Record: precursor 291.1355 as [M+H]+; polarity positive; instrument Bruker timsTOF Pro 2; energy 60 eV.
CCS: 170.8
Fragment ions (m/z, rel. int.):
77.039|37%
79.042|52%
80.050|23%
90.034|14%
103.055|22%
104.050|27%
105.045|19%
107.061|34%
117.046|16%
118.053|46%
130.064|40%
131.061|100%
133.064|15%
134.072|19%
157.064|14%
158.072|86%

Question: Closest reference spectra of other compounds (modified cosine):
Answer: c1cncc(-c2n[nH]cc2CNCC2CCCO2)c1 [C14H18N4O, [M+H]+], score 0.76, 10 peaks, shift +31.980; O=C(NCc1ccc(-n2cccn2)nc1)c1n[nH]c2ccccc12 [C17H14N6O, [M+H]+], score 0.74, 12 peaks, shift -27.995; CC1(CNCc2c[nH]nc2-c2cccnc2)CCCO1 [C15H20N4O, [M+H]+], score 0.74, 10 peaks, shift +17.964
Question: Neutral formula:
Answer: C16H14N6
Question: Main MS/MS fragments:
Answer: 158.072 C9H8N3+, 131.061 C8H7N2+, 79.042 C5H5N+
Question: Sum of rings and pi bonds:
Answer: 13
Question: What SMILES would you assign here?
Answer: c1cncc(-c2n[nH]cc2CNc2ccc3[nH]ncc3c2)c1
